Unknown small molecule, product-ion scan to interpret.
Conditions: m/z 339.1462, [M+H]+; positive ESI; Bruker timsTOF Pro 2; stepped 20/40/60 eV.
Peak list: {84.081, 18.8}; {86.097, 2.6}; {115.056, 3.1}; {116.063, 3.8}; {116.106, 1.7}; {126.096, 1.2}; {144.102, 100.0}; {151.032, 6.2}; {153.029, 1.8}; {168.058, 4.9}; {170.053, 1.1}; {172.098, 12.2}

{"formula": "C17H23ClN2O3", "groups": "amide; methoxy; benzene ring; aryl chloride", "smiles": "COCC(=O)NC(C(=O)NC1CC1c1cccc(Cl)c1)C(C)C"}
